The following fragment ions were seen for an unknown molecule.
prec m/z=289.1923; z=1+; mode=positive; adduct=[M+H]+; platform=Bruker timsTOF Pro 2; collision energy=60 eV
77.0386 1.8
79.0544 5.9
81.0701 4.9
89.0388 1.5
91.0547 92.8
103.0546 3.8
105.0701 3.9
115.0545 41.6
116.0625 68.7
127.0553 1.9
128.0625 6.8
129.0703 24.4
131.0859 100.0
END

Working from [M+H]+: M = 289.1923 - 1.0073 = 288.1850 Da.
13 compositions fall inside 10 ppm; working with C17H24N2O2 (+4.3 ppm; RDBE 7).
Breaking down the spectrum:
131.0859 C10H11+, loss of C7H14N2O2
129.0703 C10H9+, loss of C7H16N2O2
116.0625 C9H8+, loss of C8H17N2O2
115.0545 C9H7+, loss of C8H18N2O2
91.0547 C7H7+, loss of C10H18N2O2; benzyl/tropylium
Assign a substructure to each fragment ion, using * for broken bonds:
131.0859 *C1CCc2c(C)cccc21
129.0703 *C1CCc2c(C)cccc21
116.0625 *c1cccc2c1CCC2*
115.0545 *c1cccc2c1CCC2*
We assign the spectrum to 3-(2-cyclopropyl-1-hydroxypropan-2-yl)-1-(4-methyl-2,3-dihydro-1H-inden-1-yl)urea, formula C17H24N2O2, SMILES C(O)C(C)(NC(=O)NC1CCc2c(C)cccc21)C1CC1.
